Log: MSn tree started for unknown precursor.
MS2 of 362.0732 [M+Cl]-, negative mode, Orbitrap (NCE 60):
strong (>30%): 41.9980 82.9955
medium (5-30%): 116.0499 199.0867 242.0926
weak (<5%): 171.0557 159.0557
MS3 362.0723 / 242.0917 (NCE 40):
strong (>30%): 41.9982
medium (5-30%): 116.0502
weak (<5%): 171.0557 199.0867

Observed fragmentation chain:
C17H17ClN3O2S-, minus C4H5ClS gives C13H12N3O2-
What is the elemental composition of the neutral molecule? C17H17N3O2S. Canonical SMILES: O=C(NCCCNC(=O)c1cccs1)c1cc2ccccc2[nH]1. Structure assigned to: N-{3-[(thiophen-2-ylcarbonyl)amino]propyl}-1H-indole-2-carboxamide.
